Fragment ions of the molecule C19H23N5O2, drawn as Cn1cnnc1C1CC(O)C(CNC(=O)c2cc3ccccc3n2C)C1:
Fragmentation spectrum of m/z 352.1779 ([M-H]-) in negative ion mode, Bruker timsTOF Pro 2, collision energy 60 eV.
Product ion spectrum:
116.0519=34[C8H6N-] 128.0481=8 128.0503=7[C9H6N-] 130.0653=100[C9H8N-] 133.0633=8
Ion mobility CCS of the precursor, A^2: 185.6
